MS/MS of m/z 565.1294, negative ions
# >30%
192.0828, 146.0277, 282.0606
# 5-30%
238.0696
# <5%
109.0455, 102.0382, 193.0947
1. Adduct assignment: [2M-H]-
2. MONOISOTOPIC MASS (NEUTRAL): 283.0678
3. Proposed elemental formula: C13H14FNO3S
4. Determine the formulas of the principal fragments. 282.0606 C13H13FNO3S-, 192.0828 C11H11FNO-, 146.0277 C5H8NO2S-
5. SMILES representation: O=C(Cc1ccc(F)cc1)NC1(C(=O)O)CCSC1
6. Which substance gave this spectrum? 3-[2-(4-fluorophenyl)acetamido]thiolane-3-carboxylic acid
7. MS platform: Bruker timsTOF Pro 2
8. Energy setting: 40 eV
9. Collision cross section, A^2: 242.2
